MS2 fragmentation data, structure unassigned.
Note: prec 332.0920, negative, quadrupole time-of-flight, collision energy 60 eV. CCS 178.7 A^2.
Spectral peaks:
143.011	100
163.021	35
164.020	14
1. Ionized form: [M-H]-
2. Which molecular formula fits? C15H15F4NO3
3. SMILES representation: O=C(NC1CCC(C(=O)O)CC1)c1cccc(C(F)(F)F)c1F
